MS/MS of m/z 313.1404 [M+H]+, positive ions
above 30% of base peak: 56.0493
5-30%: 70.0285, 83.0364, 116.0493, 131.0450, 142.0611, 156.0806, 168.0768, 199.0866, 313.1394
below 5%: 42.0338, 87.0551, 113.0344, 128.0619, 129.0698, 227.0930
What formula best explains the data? C15H16N6O2
What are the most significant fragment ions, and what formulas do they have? 168.0768 C7H10N3O2+; 142.0611 C5H8N3O2+; 83.0364 C4H5NO+; 70.0285 C3H4NO+; 56.0493 C3H6N+
Structure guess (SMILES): O=C1NCCN1C(=O)N1CC(n2cc(-c3ccccc3)nn2)C1
MS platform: Orbitrap ID-X, MSn scans merged into one pseudo-MS2
Which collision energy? NCE 20/30/40/60 merged
